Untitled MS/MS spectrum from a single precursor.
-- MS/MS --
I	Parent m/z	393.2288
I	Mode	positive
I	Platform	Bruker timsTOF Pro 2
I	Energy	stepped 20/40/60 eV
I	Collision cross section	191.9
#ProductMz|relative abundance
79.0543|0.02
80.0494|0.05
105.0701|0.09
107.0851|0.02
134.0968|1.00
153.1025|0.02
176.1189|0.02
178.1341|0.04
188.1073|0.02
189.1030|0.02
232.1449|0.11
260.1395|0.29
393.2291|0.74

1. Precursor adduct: [M+H]+
2. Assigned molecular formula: C23H28N4O2
3. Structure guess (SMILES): Cc1cccc(N2CC(C(=O)N3CCN(Cc4ccncc4)CC3)CC2=O)c1C
4. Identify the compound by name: 1-(2,3-dimethylphenyl)-4-{4-[(pyridin-4-yl)methyl]piperazine-1-carbonyl}pyrrolidin-2-one
